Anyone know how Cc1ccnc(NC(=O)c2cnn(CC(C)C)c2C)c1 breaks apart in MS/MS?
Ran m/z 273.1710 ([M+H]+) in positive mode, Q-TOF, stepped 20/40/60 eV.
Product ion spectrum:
Dominant: 109.040 [C5H5N2O+]	165.103 [C9H13N2O+]	273.171 [C15H21N4O+]
Intermediate: 255.161 [C15H19N4+]	139.123 [C8H15N2+]
Minor: 92.050 [C6H6N+]	82.029
CCS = 169.9
